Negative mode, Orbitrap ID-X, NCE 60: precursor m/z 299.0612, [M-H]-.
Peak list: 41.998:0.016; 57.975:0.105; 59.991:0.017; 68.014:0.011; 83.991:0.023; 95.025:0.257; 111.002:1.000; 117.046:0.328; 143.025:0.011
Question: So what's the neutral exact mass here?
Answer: 300.0681
Question: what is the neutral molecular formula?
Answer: C14H12N4O2S
Question: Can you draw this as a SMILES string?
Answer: N#Cc1cccc(NC(=O)OCCSc2ncccn2)c1
Question: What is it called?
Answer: 2-(2-pyrimidinylsulfanyl)ethyl 3-cyanophenylcarbamate
